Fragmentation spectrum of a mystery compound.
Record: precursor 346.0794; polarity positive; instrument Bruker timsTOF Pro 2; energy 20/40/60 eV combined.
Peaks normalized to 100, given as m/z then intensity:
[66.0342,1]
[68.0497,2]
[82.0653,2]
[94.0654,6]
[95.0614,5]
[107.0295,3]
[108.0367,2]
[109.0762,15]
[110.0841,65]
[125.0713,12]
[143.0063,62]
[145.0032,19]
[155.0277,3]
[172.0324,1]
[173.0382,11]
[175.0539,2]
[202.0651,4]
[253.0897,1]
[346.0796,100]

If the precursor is [M+H]+, then M = 346.0794 - 1.0073 = 345.0721 Da.
Q: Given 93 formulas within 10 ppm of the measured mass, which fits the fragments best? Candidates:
C17H10F3N3O2 -1.1 ppm, 100%
C12H11ClF3N7 +1.4 ppm, 100%
C14H17ClFN3O2S +2.1 ppm, 99%
Coverage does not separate C14H17ClFN3O2S from C17H10F3N3O2; the formula is C14H17ClFN3O2S (+2.1 ppm, RDBE 7).
Annotated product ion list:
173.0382 C6H9N2O2S+, loss of C8H9ClFN
143.0063 C7H5ClF+, loss of C7H13N3O2S
110.0841 C6H10N2+, loss of C8H8ClFNO2S
109.0762 C6H9N2+, loss of C8H9ClFNO2S
94.0654 C6H8N+, loss of C8H10ClFN2O2S
Fragment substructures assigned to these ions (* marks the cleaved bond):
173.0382 *S(=O)(=O)c1c(C)nn(C)c1C
143.0063 *Cc1ccc(F)cc1Cl
110.0841 *c1c(C)nn(C)c1C
109.0762 *c1c(C)nn(C)c1C
The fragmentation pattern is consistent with Cc1nn(C)c(C)c1S(=O)(=O)N(C)Cc1ccc(F)cc1Cl, formula C14H17ClFN3O2S.
